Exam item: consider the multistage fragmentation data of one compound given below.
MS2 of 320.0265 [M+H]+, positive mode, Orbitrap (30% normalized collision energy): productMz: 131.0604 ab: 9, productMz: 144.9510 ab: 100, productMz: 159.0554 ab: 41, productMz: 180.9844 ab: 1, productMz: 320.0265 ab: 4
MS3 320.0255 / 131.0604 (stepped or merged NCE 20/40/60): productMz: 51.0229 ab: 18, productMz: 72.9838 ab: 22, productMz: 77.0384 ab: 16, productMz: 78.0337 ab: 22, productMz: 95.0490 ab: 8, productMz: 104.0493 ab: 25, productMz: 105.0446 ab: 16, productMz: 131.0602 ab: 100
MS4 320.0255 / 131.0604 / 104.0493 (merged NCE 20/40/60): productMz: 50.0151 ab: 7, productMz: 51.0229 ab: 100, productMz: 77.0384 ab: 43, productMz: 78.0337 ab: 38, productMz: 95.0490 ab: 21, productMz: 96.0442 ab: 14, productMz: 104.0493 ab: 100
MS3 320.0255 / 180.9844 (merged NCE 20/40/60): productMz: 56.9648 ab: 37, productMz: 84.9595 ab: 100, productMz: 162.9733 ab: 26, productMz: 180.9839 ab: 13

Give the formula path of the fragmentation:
C14H11ClN3O2S+, minus C6H4ClNO2S gives C8H7N2+, minus CHN gives C7H6N+
Formula: C14H10ClN3O2S
Smiles: s1c(Cl)ccc1C(=O)NCc1nccnc1-c1ccoc1
Name: 5-chloro-N-{[3-(furan-3-yl)pyrazin-2-yl]methyl}thiophene-2-carboxamide
